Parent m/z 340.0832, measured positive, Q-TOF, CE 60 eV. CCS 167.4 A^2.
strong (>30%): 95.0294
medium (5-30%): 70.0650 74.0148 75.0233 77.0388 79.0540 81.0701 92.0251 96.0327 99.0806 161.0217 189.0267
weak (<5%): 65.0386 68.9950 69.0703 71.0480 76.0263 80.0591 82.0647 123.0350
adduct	[M+H]+
formula	C13H16F3NO4S
diagnostic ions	77.0388 = phenyl
groups	sulfonamide, benzene ring, trifluoromethyl
smiles	CC(NS(=O)(=O)c1cccc(OC(F)(F)F)c1)C1CCCO1
